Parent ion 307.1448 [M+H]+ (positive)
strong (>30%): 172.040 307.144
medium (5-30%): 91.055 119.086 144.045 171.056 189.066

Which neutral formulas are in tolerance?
C19H18N2O2 (+2.3 ppm), C17H23O3P (-3.1 ppm), C12H23FN4S2 (+8.8 ppm); 32 CHNOPSFCl formulas within 10 ppm
From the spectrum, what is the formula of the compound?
C19H18N2O2
Substructure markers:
91.055 = benzyl/tropylium
Which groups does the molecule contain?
amide; benzene ring; pyridine
SMILES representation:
CC(CNC(=O)c1cc2ccccc2c(=O)[nH]1)c1ccccc1
Instrument:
Bruker timsTOF Pro 2
CE:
20 eV
CCS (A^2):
173.1
